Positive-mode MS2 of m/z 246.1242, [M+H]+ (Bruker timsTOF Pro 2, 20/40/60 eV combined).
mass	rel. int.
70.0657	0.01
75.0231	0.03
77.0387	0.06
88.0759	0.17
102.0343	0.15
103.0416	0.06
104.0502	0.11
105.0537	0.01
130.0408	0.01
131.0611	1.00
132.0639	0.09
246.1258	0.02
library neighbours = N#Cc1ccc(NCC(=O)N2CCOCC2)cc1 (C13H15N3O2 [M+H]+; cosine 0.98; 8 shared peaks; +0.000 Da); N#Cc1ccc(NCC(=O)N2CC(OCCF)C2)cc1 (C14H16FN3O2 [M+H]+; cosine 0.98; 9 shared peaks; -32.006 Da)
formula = C13H15N3O2
diagnostic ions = 77.0387 = phenyl
rdbe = 8
smiles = N(CC(=O)N1CCOCC1)c1cccc(C#N)c1
